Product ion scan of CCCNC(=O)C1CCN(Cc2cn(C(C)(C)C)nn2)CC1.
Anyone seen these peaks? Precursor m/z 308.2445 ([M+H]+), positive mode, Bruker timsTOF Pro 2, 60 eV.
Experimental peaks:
intense (above 30% of base peak):
80.050, 82.040, 94.066, 96.081, 112.076, 120.081, 126.092, 140.108, 154.124, 183.150
moderate (5-30%):
77.039, 82.065, 83.060, 84.081, 93.058, 98.060, 108.081, 110.061, 135.093, 137.108
CCS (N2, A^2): 183.6
